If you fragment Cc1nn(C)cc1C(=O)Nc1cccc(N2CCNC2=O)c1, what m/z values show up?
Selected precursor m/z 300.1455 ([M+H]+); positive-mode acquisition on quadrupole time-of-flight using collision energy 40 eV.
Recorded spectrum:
{123.056, 100} C6H7N2O+;{97.077, 19} C5H9N2+;{161.071, 5} C9H9N2O+;{282.135, 2} C15H16N5O+.
Ion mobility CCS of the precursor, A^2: 165.4
